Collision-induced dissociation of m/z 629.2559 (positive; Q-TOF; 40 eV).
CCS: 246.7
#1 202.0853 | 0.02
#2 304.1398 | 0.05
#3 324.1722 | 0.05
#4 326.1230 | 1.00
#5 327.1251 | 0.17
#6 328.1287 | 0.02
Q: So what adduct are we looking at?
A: [2M+Na]+
Q: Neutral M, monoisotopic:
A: 303.1331
Q: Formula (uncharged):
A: C14H17N5O3
Q: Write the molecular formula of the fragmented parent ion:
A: C28H34N10NaO6+
Q: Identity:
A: 3-methyl-N-[1-(3-oxo-3,4-dihydropyrazin-2-yl)piperidin-3-yl]-1,2-oxazole-5-carboxamide
Q: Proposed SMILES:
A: Cc1cc(C(=O)NC2CCCN(c3ncc[nH]c3=O)C2)on1
